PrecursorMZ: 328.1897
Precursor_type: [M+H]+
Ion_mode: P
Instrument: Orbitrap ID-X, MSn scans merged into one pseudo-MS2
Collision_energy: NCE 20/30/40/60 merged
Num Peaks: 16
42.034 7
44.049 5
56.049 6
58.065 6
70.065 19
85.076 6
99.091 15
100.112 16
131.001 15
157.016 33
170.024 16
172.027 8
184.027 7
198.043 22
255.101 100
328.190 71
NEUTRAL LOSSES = C4H11N (diethylamine) to 255.101
FORMULA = C15H26ClN5O
SMILES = CCN(CC)CCn1ncc(N2CCN(C)CC2)c(Cl)c1=O
